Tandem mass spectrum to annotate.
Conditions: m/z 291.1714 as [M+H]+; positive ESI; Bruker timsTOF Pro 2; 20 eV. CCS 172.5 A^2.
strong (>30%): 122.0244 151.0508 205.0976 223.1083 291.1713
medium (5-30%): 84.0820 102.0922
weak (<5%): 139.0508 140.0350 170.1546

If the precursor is [M+H]+, then M = 291.1714 - 1.0073 = 290.1641 Da.
Within 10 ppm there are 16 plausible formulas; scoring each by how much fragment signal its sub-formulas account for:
C16H22N2O3 +3.7 ppm, 94%
C11H23ClN6O +6.7 ppm, 94%
C10H23N6O2P +7.3 ppm, 59%
Result: C16H22N2O3 (+3.7 ppm, RDBE 7). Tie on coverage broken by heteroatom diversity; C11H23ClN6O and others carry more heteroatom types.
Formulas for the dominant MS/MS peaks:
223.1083 C11H15N2O3+, loss of C5H8
205.0976 C11H13N2O2+, loss of C5H10O
151.0508 C7H7N2O2+, loss of C9H16O
122.0244 C6H4NO2+, loss of C10H19NO
84.0820 C5H10N+, loss of C11H13NO3; tetrahydropyridinium (piperidine type)
Fragmentation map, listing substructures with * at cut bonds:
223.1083 *OC1CCN(C(=O)c2cccnc2O)CC1
205.0976 *C1CCN(C(=O)c2cccnc2O)CC1
122.0244 *C(=O)c1cccnc1O
84.0820 *C1CCN(*)CC1
Annotation: O=C(c1cccnc1O)N1CCC(OC2CCCC2)CC1, C16H22N2O3
